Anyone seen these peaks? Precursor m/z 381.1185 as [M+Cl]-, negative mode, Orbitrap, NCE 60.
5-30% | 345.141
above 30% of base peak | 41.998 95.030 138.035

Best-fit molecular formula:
C19H20F2N2O2
Main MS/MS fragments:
345.141 C19H19F2N2O2-; 95.030 C6H4F-; 41.998 CNO-
Which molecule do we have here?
3-fluoro-N-{3-[(3-fluorobenzoyl)amino]-2,2-dimethylpropyl}benzamide
Top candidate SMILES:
CC(C)(CNC(=O)c1cccc(F)c1)CNC(=O)c1cccc(F)c1
